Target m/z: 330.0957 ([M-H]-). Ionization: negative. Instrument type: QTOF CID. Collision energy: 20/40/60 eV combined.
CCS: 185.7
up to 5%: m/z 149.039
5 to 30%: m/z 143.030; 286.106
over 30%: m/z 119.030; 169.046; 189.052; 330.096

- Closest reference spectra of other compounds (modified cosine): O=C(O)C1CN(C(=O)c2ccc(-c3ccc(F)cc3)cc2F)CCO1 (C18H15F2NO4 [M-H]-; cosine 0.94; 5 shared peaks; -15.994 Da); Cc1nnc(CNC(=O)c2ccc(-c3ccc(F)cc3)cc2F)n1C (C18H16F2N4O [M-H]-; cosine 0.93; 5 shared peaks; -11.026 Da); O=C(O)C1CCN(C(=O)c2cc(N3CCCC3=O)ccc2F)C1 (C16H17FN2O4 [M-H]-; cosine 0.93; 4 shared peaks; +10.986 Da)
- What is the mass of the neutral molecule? 331.1020
- Composition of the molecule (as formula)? C18H15F2NO3
- Ion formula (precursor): C18H14F2NO3-
- Major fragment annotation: 286.106 C17H14F2NO-, 189.052 C12H7F2-, 169.046 C12H6F-
- From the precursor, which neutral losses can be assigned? CO2 (carbon dioxide) to 286.106
- double_bond_equivalents: 11
- What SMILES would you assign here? O=C(O)C1CCN(C(=O)c2ccc(-c3ccc(F)cc3)cc2F)C1
